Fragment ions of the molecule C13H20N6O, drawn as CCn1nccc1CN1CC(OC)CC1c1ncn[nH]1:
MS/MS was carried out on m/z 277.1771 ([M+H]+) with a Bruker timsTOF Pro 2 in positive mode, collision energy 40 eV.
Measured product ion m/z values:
- Short [≤ 5 %]: 108.0565 [C5H6N3+]
- Medium [5–30 %]: 135.0673 [C6H7N4+]
- Tall [> 30 %]: 81.0456 [C4H5N2+]; 109.0769 [C6H9N2+]
Collision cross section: 161.6
